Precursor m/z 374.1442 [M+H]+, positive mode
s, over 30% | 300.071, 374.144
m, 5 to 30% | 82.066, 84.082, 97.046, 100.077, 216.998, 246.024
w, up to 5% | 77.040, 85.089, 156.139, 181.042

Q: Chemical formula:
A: C17H24FNO5S
Q: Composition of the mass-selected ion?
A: C17H25FNO5S+
Q: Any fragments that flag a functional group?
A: 84.082 = tetrahydropyridinium (piperidine type)
Q: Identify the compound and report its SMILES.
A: Cc1cc(C(=O)O)c(F)c(S(=O)(=O)N2CCC(OCC(C)C)CC2)c1
Q: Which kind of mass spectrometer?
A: Bruker timsTOF Pro 2
Q: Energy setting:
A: 20/40/60 eV combined
Q: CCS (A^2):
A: 188.9
